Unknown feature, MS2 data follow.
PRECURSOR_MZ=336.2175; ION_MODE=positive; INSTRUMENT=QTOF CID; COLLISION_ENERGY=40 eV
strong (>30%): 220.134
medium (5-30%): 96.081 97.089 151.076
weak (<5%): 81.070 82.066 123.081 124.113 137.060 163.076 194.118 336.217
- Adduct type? [M+H]+
- Assign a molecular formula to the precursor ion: C19H30NO4+
- What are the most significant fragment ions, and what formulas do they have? 220.134 C13H18NO2+; 151.076 C9H11O2+; 96.081 C6H10N+
- What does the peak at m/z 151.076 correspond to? C9H11O2+
- What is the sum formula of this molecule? C19H29NO4
- What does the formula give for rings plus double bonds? 6
- Enter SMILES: COc1cccc(OCCN2CCCC2C2COCCC2(C)O)c1
- Name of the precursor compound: 3-{1-[2-(3-methoxyphenoxy)ethyl]pyrrolidin-2-yl}-4-methyloxan-4-ol
